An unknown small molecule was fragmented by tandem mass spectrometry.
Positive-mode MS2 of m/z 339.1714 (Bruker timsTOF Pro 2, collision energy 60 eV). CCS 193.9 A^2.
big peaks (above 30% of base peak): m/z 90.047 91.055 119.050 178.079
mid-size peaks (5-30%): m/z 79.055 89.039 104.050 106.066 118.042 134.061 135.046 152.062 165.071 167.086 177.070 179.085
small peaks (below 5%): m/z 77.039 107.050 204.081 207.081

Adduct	[M+H]+
Formula	C20H22N2O3
Smiles	O=C(NC(C(=O)O)c1ccccc1)c1cccc(CN2CCCC2)c1
Name	(2S)-2-phenyl-2-({3-[(pyrrolidin-1-yl)methyl]phenyl}formamido)acetic acid
